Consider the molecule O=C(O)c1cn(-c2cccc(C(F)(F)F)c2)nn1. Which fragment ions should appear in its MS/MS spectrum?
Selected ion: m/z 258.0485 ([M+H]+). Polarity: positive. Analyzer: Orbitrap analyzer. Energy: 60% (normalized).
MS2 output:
masses: [68.997, 93.057, 117.057, 134.040, 145.026, 157.026, 164.030, 184.036]
heights: [36, 38, 27, 47, 100, 50, 33, 40]
